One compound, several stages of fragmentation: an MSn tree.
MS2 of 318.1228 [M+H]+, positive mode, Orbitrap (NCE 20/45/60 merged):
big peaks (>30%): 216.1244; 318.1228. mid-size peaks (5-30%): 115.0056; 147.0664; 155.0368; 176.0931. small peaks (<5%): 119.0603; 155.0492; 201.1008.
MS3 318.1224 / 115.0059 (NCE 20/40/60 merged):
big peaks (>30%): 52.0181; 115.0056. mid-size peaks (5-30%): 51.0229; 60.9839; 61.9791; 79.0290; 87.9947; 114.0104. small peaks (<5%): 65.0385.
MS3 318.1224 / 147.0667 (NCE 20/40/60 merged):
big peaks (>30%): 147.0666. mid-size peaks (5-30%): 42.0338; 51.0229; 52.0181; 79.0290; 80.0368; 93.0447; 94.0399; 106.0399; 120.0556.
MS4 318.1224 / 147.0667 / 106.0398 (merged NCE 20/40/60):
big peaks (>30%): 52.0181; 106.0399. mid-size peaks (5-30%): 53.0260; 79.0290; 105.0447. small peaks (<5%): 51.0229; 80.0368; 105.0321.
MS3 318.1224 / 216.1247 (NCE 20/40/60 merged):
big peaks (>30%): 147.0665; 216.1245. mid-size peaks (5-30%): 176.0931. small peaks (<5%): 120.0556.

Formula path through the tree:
C14H17ClN7+, minus C10H13N5 gives C4H4ClN2+
C14H17ClN7+, minus C7H10ClN3 gives C7H7N4+, minus C2H3N gives C5H4N3+
C14H17ClN7+, minus C3H3ClN2 gives C11H14N5+
Q: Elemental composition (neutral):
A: C14H16ClN7
Q: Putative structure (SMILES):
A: Cc1nc(N2CC(Cn3cc(Cl)cn3)C2)c2cnn(C)c2n1
